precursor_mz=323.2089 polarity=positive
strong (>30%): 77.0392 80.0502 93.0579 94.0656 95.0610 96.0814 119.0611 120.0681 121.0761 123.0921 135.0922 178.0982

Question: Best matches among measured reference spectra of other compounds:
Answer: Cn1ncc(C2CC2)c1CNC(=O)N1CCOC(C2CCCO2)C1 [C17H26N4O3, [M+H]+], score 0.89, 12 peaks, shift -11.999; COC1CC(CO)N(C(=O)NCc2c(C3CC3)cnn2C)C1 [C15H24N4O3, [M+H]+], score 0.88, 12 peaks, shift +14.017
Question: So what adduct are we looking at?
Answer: [M+H]+
Question: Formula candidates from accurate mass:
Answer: C15H31ClN2O3 (-2.2 ppm), C16H26N4O3 (+3.5 ppm), C16H34O2S2 (+5.0 ppm); 18 CHNOPSFCl formulas within 10 ppm
Question: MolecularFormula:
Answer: C16H26N4O3
Question: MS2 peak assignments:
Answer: 135.0922 C8H11N2+; 123.0921 C7H11N2+; 119.0611 C7H7N2+; 95.0610 C5H7N2+; 94.0656 C6H8N+
Question: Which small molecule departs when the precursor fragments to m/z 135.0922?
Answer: C8H16N2O3
Question: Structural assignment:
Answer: COC1CN(C(=O)NCc2c(C3CC3)cnn2C)C(C)(CO)C1
Question: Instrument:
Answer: Bruker timsTOF Pro 2
Question: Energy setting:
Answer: 60 eV
Question: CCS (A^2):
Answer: 177.3
